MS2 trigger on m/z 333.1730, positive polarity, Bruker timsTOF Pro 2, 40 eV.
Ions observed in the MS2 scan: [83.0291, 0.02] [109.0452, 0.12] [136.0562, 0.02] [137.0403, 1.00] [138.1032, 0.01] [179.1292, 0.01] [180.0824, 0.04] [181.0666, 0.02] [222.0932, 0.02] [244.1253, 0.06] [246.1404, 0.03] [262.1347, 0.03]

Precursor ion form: [M+H]+
Which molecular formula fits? C17H21FN4O2
What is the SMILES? CCCc1n[nH]c(C2CN(C(=O)c3cc(C)ccc3F)CCO2)n1
Name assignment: 4-(2-fluoro-5-methylbenzoyl)-2-(3-propyl-1H-1,2,4-triazol-5-yl)morpholine
